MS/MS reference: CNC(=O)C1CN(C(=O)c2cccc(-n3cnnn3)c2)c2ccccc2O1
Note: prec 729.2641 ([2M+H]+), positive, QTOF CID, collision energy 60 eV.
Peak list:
[145.0402,1.00] "C8H5N2O+"; [117.0457,0.13]; [90.0340,0.07] "C6H4N+"; [134.0608,0.03] "C8H8NO+"; [117.0419,0.02]
